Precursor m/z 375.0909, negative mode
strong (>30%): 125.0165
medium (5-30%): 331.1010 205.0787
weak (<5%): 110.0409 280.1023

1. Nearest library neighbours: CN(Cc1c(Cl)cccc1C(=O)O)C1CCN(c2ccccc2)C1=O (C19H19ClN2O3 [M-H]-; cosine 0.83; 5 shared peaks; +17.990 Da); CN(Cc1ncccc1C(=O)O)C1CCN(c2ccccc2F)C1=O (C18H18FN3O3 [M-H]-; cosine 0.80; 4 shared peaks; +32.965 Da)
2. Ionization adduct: [M-H]-
3. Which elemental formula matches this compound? C19H18ClFN2O3
4. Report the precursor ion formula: C19H17ClFN2O3-
5. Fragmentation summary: 331.1010 C18H17ClFN2O-; 125.0165 C7H6Cl-; 110.0409 C6H5FN-
6. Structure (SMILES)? CN(Cc1cccc(C(=O)O)c1Cl)C1CCN(c2ccccc2F)C1=O
7. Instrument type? Bruker timsTOF Pro 2
8. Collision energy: 20/40 eV combined
9. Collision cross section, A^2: 184.8
